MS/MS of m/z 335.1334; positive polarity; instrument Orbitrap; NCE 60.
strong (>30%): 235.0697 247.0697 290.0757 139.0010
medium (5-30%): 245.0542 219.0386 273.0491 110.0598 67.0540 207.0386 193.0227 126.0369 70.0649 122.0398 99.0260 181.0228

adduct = [M+H]+
neutral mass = 334.1264
precursor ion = C16H20FN4OS+
neutral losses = C2H7N (dimethylamine or ethylamine) to 290.0757
formula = C16H19FN4OS
rdbe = 9
smiles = CCNC(=O)N1CCCC(c2nnc(-c3ccccc3F)s2)C1
